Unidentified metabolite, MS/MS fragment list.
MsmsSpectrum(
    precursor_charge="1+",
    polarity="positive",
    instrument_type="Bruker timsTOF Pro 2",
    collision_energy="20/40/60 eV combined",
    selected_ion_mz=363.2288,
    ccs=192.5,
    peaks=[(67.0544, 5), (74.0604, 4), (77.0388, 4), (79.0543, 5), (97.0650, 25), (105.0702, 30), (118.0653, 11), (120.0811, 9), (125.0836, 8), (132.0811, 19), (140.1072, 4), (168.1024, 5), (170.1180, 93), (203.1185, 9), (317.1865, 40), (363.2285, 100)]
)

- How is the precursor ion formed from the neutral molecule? [M+H]+
- Identify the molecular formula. C20H30N2O4
- Structure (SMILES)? CCOCc1ccccc1CNC(=O)CN1CCOC2(CCOCC2)C1
- Which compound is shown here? 2-{1,9-dioxa-4-azaspiro[5.5]undecan-4-yl}-N-{[2-(ethoxymethyl)phenyl]methyl}acetamide
